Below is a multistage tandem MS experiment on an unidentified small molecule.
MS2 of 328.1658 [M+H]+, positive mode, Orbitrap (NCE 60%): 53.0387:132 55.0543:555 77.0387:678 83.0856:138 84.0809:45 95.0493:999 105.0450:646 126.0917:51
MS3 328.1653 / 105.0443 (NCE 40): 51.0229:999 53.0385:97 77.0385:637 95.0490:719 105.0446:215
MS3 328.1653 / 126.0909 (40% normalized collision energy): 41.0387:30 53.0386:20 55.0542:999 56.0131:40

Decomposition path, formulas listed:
C18H22N3O3+, minus C11H10N2O2 gives C7H12NO+
formula: C18H21N3O3
smiles: COc1cc(=O)n(-c2ccccc2)nc1C(=O)N1CCC(C)CC1
